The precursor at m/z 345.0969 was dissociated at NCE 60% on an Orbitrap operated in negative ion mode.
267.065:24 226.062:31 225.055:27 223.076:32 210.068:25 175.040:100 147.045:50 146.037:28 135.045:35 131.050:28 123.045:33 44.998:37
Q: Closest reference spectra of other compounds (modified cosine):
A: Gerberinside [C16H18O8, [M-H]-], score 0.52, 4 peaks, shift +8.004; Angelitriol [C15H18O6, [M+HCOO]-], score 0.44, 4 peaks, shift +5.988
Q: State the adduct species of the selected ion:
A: [M-H]-
Q: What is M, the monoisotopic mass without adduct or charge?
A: 346.1053
Q: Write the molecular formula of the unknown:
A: C18H18O7
Q: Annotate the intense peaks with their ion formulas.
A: 147.045 C9H7O2-, 135.045 C8H7O2-, 44.998 CHO2-
Q: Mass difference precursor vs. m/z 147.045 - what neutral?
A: C9H10O5
Q: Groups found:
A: lactone, phenol, methoxy, benzene ring
Q: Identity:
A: 6,7-dihydroxy-5-[3-hydroxy-2-(methoxymethyl)-5-methylphenoxy]-4-methyl-3H-2-benzofuran-1-one
Q: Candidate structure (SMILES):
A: COCc1c(O)cc(C)cc1Oc1c(C)c2c(c(O)c1O)C(=O)OC2
